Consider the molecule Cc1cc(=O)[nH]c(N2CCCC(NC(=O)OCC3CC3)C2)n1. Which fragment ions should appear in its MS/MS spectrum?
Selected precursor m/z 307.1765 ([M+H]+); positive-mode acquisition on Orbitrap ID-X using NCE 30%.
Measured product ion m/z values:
m, 5-30%: 209.1397, 246.1599, 253.1292, 263.1865, 307.1764. s, >30%: 55.0541, 192.1130, 235.1189.
